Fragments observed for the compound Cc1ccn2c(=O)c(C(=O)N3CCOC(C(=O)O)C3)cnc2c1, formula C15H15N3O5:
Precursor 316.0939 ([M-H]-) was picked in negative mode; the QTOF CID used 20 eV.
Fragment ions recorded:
Product m/z	130.051	131.061	159.057	198.104	228.078	228.115	242.094	272.105	316.095
Height	7	7	14	3	8	32	5	33	100
assignment	C5H8NO3-	C8H7N2-	C9H7N2O-	C12H12N3-	C12H10N3O2-	C13H14N3O-	C13H12N3O2-	C14H14N3O3-	C15H14N3O5-
